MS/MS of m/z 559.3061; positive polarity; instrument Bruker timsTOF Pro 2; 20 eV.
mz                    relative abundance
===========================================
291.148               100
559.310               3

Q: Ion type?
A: [2M+Na]+
Q: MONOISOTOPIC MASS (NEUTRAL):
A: 268.1576
Q: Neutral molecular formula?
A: C17H20N2O
Q: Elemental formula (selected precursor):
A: C34H40N4NaO2+
Q: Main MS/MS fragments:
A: 291.148 C17H20N2NaO+
Q: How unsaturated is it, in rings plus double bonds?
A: 9
